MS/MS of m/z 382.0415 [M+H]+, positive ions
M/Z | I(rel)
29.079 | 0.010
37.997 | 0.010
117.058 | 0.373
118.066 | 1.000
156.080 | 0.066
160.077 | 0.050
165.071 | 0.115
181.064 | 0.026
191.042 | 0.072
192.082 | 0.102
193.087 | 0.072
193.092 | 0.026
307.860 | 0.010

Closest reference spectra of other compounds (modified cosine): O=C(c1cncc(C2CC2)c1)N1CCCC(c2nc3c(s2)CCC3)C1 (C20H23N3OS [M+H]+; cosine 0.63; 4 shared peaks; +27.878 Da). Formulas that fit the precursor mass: C16H15NO6S2 (+0.4 ppm), C14H15ClF2NO5P (-0.6 ppm), C27H8ClN (-0.8 ppm), C23H9FNO2P (-3.3 ppm), C9H15ClF2N3O7P (+10.0 ppm); 175 CHNOPSFCl formulas within 10 ppm. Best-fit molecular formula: C16H15NO6S2. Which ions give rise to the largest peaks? 118.066 C8H8N+; 117.058 C8H7N+. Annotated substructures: carboxylic acid; sulfone; aniline nitrogen; sulfonamide; benzene ring. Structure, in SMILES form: CS(=O)(=O)c1ccccc1S(=O)(=O)N1c2ccccc2CC1C(=O)O. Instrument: Bruker timsTOF Pro 2. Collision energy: 60 eV. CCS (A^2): 183.7.
